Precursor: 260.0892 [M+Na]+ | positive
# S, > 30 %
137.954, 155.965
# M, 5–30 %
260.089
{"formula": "C12H15NO4", "precursor_ion": "C12H15NNaO4+", "instrument": "Orbitrap ID-X", "collision_energy": "NCE 30%"}
